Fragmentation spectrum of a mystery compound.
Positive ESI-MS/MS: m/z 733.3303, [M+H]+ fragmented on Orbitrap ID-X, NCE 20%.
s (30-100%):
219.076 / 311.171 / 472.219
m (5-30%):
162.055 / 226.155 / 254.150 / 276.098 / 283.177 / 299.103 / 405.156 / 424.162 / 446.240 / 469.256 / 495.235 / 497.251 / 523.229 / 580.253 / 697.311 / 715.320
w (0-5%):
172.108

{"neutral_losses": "H2O (water) to 715.320; H4O2 (two waters) to 697.311", "formula": "C36H44N8O9", "class": "Amino acids, peptides, and analogues", "smiles": "CC(C)C1NC(=O)CNC(=O)C2CCCN2C(=O)C(Cc2c[nH]c3ccccc23)NC(=O)CNC(=O)C(C(O)c2ccc(O)cc2)NC(=O)CNC1=O"}
